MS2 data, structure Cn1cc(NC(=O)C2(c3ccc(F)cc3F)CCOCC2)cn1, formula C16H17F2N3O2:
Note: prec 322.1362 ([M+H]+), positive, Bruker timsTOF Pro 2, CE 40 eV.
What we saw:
<mass>167.068 127.036 153.052 139.036 141.052 179.068 197.077 164.044 322.137 96.057 147.061 165.051 141.016 169.046 98.072 133.046</mass>
<i>1000 929 266 262 250 115 88 72 66 56 54 37 37 32 25 22</i>
<ann>"C10H9F2+" "C7H5F2+" "C9H7F2+" "C8H5F2+" "C8H7F2+" "C11H9F2+" "C11H11F2O+" "" "C16H18F2N3O2+" "" "" "C10H7F2+" "" "C9H7F2O+" "C4H8N3+" ""</ann>
CCS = 179.7
